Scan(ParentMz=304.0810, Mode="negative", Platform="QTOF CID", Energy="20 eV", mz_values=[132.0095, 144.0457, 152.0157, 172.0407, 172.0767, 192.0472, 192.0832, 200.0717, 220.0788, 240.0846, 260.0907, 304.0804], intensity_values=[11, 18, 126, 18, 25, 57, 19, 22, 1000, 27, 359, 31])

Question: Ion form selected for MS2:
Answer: [M-H]-
Question: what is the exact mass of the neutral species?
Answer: 305.0875
Question: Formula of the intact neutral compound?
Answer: C13H14F3NO4
Question: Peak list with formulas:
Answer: 260.0907 C12H13F3NO2-
Question: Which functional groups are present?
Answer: carboxylic acid, amide, furan, trifluoromethyl
Question: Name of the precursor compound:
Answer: 5-[(cyclobutylmethyl)(2,2,2-trifluoroethyl)carbamoyl]furan-3-carboxylic acid
Question: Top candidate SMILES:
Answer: O=C(O)c1coc(C(=O)N(CC2CCC2)CC(F)(F)F)c1
